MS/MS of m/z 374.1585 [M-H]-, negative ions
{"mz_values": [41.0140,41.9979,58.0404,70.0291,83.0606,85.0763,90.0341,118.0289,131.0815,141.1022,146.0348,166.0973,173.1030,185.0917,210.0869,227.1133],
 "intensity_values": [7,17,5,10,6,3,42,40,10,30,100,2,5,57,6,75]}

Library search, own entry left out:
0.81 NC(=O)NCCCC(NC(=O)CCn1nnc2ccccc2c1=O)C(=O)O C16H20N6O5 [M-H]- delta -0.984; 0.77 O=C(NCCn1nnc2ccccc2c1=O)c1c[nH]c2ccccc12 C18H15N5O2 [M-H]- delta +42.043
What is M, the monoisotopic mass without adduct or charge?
375.1655
Determine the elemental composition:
C16H21N7O4
Elucidated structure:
NC(N)=NCCCC(NC(=O)CCn1nnc2ccccc2c1=O)C(=O)O
Instrument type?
Orbitrap ID-X
CE:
NCE 20/30/60 merged
